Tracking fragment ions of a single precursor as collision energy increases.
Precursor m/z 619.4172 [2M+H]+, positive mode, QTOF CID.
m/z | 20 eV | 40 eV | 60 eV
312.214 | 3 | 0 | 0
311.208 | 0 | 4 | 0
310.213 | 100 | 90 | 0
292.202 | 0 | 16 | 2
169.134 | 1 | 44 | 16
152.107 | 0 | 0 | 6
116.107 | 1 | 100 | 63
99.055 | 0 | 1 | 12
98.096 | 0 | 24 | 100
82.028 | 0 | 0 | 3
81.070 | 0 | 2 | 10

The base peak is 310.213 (C16H28N3O3+) when the collision energy is low and 98.096 (C6H12N+) when it is high.
Question: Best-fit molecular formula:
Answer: C16H27N3O3
Question: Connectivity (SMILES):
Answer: CCC(CC)c1cc(CNC(=O)NC2CCCCC2O)on1
Question: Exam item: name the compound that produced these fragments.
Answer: 1-(2-hydroxycyclohexyl)-3-{[3-(pentan-3-yl)-1,2-oxazol-5-yl]methyl}urea
